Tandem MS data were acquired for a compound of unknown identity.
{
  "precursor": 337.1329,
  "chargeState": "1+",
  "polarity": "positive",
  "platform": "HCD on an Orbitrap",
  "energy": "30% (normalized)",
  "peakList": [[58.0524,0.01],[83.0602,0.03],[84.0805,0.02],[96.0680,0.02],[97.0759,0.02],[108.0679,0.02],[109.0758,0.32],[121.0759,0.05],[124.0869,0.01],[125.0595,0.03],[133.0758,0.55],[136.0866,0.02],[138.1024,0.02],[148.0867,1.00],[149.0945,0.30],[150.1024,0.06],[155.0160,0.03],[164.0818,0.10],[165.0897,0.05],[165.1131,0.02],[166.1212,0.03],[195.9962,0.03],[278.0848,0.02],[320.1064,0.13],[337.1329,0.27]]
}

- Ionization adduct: [M+H]+
- Molecular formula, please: C15H20N4O3S
- What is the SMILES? S(=O)(=O)(c1cccc(OC)c1)N1CC(N)C(c2cn(C)cn2)C1
